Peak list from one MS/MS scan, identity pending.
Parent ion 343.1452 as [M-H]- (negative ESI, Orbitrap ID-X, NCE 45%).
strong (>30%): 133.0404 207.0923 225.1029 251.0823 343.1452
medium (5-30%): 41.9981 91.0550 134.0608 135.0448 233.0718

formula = C22H20N2O2
name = 2-methyl-N-{2-[(2-methylbenzoyl)amino]phenyl}benzamide
smiles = Cc1ccccc1C(=O)Nc1ccccc1NC(=O)c1ccccc1C
